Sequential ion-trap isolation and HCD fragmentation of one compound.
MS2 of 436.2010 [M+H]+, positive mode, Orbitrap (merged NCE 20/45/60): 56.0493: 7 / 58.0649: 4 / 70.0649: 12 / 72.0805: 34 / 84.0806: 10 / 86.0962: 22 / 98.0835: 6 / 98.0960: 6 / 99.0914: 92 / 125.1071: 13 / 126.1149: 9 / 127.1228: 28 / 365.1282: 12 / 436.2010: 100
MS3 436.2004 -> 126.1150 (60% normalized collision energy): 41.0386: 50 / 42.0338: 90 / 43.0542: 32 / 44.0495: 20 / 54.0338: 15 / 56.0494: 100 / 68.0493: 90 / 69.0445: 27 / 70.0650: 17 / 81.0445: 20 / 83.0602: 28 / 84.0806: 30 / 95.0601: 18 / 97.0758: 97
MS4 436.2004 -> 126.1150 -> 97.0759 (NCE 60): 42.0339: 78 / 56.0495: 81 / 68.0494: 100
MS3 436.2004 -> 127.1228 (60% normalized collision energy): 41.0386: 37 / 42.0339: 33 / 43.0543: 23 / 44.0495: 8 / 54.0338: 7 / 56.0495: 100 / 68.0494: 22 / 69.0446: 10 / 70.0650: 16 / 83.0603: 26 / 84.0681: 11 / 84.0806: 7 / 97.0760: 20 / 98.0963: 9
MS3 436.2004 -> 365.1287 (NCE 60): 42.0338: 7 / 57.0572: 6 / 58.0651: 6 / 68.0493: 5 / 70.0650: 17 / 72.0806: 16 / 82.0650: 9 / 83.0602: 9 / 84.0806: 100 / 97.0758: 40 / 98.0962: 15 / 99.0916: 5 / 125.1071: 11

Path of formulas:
C20H30N5O4S+ -(C13H16N3O4S)-> C7H14N2+ -(C2H5)-> C5H9N2+
C20H30N5O4S+ -(C13H15N3O4S)-> C7H15N2+
C20H30N5O4S+ -(C4H9N)-> C16H21N4O4S+
formula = C20H29N5O4S
smiles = CCCN1CCN(S(=O)(=O)c2cc(-c3[nH]ncc3C(=O)N3CCCC3)oc2C)CC1
name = 1-({2-METHYL-5-[4-(PYRROLIDINE-1-CARBONYL)-1H-PYRAZOL-5-YL]FURAN-3-YL}SULFONYL)-4-PROPYLPIPERAZINE
